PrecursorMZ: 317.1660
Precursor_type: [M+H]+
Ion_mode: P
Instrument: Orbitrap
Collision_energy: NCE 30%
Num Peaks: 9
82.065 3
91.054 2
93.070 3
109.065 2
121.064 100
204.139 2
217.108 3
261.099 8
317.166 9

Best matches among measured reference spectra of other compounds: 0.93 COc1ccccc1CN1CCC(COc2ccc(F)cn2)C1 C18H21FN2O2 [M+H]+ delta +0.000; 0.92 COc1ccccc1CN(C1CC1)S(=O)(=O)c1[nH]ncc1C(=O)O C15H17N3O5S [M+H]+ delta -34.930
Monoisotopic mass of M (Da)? 316.1587
Top-ranked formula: C18H21FN2O2
Inferred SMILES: Cc1cc(C)cc(OCCNC(=O)NCc2ccc(F)cc2)c1
